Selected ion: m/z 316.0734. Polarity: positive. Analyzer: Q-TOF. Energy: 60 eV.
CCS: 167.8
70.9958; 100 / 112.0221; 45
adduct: [M+H]+
formula: C13H12F3N3OS
smiles: Cc1nc(Cn2nc(C3CC3)cc(C(F)(F)F)c2=O)cs1
